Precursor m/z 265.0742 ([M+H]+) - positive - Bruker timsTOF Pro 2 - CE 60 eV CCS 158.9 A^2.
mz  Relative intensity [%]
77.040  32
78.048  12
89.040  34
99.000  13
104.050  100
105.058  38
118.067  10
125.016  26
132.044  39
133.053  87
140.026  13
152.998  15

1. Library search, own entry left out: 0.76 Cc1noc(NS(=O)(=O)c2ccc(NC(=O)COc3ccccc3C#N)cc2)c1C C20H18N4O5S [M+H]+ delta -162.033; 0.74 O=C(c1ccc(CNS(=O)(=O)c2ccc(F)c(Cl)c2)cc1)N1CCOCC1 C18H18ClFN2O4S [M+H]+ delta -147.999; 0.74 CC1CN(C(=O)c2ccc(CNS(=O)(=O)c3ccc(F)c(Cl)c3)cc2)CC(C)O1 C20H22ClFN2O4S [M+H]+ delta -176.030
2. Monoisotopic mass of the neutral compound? 264.0666
3. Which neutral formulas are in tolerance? C5H15Cl2FN6O (+0.3 ppm), C13H13ClN2O2 (+1.4 ppm), C8H14Cl2N6 (+4.6 ppm), C19H8N2 (-6.9 ppm), C14H8N4O2 (+8.3 ppm); 33 CHNOPSFCl formulas within 10 ppm
4. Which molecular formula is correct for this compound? C13H13ClN2O2
5. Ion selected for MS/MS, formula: C13H14ClN2O2+
6. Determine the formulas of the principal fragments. 140.026 C7H7ClN+; 132.044 C8H6NO+; 125.016 C7H6Cl+; 118.067 C8H8N+; 105.058 C7H7N+; 104.050 C7H6N+; 89.040 C7H5+; 77.040 C6H5+
7. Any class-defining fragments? 125.016 = chlorobenzyl; 77.040 = phenyl
8. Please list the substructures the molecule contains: imide, urea, benzene ring, pyrrolidine, aryl chloride
9. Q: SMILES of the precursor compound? Cc1ccc(N2C(=O)C3CCCN3C2=O)cc1Cl
